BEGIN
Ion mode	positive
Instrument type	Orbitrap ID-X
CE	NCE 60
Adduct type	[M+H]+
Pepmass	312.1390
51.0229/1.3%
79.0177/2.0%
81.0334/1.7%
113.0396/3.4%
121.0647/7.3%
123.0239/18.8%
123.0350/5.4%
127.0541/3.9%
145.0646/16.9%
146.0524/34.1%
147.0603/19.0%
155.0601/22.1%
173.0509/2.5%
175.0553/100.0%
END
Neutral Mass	311.1322
Diagnostic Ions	121.0647 = methoxybenzyl
Formula	C19H18FNO2
Groups	methoxy, secondary amine, benzene ring, furan, aryl fluoride
Smiles	COc1ccc(CNCc2ccc(-c3ccc(F)cc3)o2)cc1
